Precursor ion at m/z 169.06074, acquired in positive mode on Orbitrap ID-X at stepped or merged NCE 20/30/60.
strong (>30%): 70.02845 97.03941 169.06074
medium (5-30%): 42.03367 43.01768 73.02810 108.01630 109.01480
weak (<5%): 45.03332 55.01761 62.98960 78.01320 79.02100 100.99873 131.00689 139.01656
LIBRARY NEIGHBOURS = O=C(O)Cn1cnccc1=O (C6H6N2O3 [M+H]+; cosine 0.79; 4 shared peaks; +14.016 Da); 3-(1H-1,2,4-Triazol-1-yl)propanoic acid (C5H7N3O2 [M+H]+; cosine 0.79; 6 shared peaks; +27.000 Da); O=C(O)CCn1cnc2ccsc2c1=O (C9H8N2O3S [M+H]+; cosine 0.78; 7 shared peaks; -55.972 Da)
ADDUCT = [M+H]+
FORMULA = C7H8N2O3
FRAGMENTS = 97.03941 C4H5N2O+; 73.02810 C3H5O2+; 45.03332 C2H5O+; 43.01768 C2H3O+
GROUPS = carboxylic acid, pyrimidine
SMILES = O=C(O)CCn1cnccc1=O
